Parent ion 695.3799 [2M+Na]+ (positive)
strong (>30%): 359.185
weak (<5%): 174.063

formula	C20H24N4O
groups	urea, benzene ring, pyrrolidine, pyrazole
smiles	CCn1ccc(CNC(=O)N2C3C=C(c4ccccc4)CC2CC3)n1
name	N-[(1-ethyl-1H-pyrazol-3-yl)methyl]-3-phenyl-8-azabicyclo[3.2.1]oct-2-ene-8-carboxamide
instrument	Bruker timsTOF Pro 2
collision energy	40 eV
ccs	254.4
